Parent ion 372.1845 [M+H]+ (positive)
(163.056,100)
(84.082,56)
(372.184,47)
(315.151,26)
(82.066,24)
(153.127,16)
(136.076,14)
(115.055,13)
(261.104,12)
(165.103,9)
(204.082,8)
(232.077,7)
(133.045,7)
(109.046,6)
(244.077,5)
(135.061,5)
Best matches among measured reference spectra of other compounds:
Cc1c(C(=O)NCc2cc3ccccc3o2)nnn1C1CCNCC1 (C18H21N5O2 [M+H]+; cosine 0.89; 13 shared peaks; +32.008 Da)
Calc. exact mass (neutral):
371.1758
Which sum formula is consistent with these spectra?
C19H22FN5O2
Give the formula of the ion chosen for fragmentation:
C19H23FN5O2+
Annotate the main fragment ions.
163.056 C10H8FO+; 133.045 C9H6F+; 109.046 C7H6F+; 84.082 C5H10N+; 82.066 C5H8N+
Which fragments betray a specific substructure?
109.046 = fluorobenzyl; 84.082 = tetrahydropyridinium (piperidine type)
Structure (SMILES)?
c12cc(F)ccc1oc(CNC(=O)c1nnn(C3CCNCC3)c1C)c2C
Proper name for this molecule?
N-[(5-fluoro-3-methyl-1-benzofuran-2-yl)methyl]-5-methyl-1-(piperidin-4-yl)-1H-1,2,3-triazole-4-carboxamide
MS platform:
Bruker timsTOF Pro 2
Which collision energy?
20/40/60 eV combined
Collision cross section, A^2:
206.6
